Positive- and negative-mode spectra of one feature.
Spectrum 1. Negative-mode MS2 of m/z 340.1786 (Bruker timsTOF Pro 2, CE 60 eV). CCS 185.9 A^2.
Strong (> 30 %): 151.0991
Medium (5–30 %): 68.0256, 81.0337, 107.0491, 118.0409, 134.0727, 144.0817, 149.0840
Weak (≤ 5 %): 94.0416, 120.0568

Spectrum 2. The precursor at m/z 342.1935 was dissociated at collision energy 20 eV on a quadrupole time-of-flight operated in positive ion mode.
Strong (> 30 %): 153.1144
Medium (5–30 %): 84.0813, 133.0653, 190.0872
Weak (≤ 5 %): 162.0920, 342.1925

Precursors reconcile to 341.1859 from 340.1786 as [M-H]-; 341.1862 from 342.1935 as [M+H]+.
formula	C18H23N5O2
fragments	from the [M+H]+ precursor, 190.0872 C11H12NO2+; 153.1144 C7H13N4+; 133.0653 C9H9O+; 84.0813 C5H10N+
smiles	Cc1ccc(C(=O)NCC(=O)N2CCCCC2c2nc[nH]n2)cc1C
